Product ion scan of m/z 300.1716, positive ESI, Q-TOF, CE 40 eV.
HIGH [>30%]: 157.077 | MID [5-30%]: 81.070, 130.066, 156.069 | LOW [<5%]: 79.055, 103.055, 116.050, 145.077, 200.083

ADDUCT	[M+H]+
FORMULA	C17H21N3O2
RDBE	9
SMILES	CC(O)(C(=O)NCc1nccn1-c1ccccc1)C1CCC1
